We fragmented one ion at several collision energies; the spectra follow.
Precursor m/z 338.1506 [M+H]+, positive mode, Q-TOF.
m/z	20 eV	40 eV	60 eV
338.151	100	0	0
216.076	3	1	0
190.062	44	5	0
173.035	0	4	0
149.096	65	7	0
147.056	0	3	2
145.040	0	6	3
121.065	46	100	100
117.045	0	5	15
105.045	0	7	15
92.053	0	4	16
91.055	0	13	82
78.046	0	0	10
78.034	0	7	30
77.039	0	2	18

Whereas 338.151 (C19H20N3O3+) is the most intense fragment under gentle conditions, 121.065 (C8H9O+) prevails under harsh ones.
fragments	190.062 C9H8N3O2+; 149.096 C10H13O+; 121.065 C8H9O+; 117.045 C7H5N2+; 105.045 C6H5N2+; 91.055 C7H7+; 78.046 C6H6+; 78.034 C5H4N+
formula	C19H19N3O3
smiles	COc1cccc(CC(C)NC(=O)c2cc(-c3ccccn3)no2)c1
